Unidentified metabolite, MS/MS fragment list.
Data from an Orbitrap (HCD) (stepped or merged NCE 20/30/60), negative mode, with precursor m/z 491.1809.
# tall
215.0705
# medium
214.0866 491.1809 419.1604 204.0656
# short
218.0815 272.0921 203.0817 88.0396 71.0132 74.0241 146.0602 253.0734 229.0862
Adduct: [M-H]-
Formula: C27H28N2O7
Rdbe: 15
Smiles: Cc1c(OCC(=O)NC(Cc2ccccc2)C(=O)NCCC(=O)O)ccc2c3c(c(=O)oc12)CCC3
Name: EiM07-17364
